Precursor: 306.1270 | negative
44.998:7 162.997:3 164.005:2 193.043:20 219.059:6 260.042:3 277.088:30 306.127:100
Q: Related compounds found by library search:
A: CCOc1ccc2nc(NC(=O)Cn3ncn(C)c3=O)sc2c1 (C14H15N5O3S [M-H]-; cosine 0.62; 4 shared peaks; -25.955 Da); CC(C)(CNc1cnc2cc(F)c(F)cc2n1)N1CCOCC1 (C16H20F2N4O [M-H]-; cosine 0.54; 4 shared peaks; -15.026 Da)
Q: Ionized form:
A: [M-H]-
Q: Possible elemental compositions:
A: C12H19F2N3O4 (-0.3 ppm), C7H20ClF2N7O2 (+2.5 ppm), C14H23ClFNO3 (-2.5 ppm), C15H21N3O2S (-3.8 ppm), C13H20F3N3S (+4.1 ppm); 16 CHNOPSFCl formulas within 5 ppm
Q: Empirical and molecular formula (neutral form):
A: C15H21N3O2S
Q: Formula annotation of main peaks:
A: 277.088 C13H15N3O2S-, 219.059 C11H11N2OS-, 193.043 C9H9N2OS-
Q: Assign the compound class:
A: Benzimidazoles
Q: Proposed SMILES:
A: CCOc1ccc2nc(SCCN3CCOCC3)[nH]c2c1
Q: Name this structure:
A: Fabomotizole
Q: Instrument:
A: Orbitrap ID-X
Q: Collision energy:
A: 20% (normalized)
